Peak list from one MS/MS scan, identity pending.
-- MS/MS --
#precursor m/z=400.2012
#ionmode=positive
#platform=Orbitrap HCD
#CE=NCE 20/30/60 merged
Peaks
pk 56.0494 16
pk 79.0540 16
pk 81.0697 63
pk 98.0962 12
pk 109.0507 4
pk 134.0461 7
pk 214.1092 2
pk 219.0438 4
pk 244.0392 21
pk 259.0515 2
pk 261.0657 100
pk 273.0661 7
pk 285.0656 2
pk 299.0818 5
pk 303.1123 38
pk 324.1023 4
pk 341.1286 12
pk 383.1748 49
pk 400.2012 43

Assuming [M+H]+, what neutral mass results? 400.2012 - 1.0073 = 399.1939 Da.
At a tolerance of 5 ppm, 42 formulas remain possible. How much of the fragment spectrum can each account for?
C17H29N5O4S -0.3 ppm, 99%
C20H26ClN7 +0.3 ppm, 98%
C15H31F2N5OS2 +0.3 ppm, 96%
C18H22FN9O +2.0 ppm, 98%
Rather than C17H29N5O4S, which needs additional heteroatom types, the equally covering C20H26ClN7 is selected (+0.3 ppm, RDBE 11).
Working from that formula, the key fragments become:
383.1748 C20H24ClN6+, loss of ammonia (H3N)
303.1123 C14H16ClN6+, loss of C6H11N
261.0657 C11H10ClN6+, loss of C9H17N
244.0392 C11H7ClN5+, loss of C9H20N2
81.0697 C6H9+, loss of C14H18ClN7
79.0540 C6H7+, loss of C14H20ClN7
56.0494 C3H6N+, loss of C17H21ClN6
These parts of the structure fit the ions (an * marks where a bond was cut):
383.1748 *C1CCCCC1Nc1nc(Nc2cccc(Cl)c2)c2ncn(C(C)C)c2n1
303.1123 *Nc1nc(Nc2cccc(Cl)c2)c2ncn(C(C)C)c2n1
261.0657 *Nc1nc(Nc2cccc(Cl)c2)c2ncn(*)c2n1
244.0392 *c1nc(Nc2cccc(Cl)c2)c2ncn(*)c2n1
Spectrum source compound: CC(C)n1cnc2c(Nc3cccc(Cl)c3)nc(NC3CCCCC3N)nc21, C20H26ClN7.
